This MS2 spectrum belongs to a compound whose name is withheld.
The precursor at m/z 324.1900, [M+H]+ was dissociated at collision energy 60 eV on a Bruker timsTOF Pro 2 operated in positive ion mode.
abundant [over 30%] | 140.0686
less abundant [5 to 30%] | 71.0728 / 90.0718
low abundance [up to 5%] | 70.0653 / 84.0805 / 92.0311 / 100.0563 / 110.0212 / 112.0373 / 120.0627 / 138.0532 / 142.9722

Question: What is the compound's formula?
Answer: C14H24F3N3O2
Question: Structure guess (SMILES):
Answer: CC(C)CC1C(=O)NCCN1C(=O)C(C)N(C)CC(F)(F)F
